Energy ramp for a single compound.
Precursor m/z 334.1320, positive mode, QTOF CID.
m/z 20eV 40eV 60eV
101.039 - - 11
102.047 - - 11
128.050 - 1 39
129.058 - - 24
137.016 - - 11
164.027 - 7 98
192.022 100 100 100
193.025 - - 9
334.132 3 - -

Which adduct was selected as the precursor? [M+H]+. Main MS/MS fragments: 192.022 C10H7ClNO+, 164.027 C9H7ClN+, 129.058 C9H7N+, 128.050 C9H6N+. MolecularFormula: C17H20ClN3O2. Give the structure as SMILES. Cc1[nH]c2ccc(Cl)cc2c1C(=O)NC1CCC(=O)NC1(C)C. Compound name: 5-chloro-N-(2,2-dimethyl-6-oxopiperidin-3-yl)-2-methyl-1H-indole-3-carboxamide.
